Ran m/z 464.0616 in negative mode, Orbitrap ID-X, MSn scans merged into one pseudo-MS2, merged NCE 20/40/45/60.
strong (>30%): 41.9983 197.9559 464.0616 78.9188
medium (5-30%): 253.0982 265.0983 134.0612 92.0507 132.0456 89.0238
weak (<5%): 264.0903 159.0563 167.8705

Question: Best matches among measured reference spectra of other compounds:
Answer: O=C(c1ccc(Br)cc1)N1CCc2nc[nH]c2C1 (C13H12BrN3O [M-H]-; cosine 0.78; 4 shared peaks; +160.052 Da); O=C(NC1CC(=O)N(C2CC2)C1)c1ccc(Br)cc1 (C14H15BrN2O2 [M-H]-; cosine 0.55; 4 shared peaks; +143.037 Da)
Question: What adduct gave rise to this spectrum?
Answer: [M-H]-
Question: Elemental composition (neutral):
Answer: C23H20BrN3O3
Question: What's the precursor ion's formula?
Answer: C23H19BrN3O3-
Question: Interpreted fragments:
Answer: 197.9559 C7H5BrNO-; 78.9188 Br-; 41.9983 CNO-
Question: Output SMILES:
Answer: O=C(NCc1ccc(NC(=O)c2cc3c([nH]c2=O)CCC3)cc1)c1ccc(Br)cc1
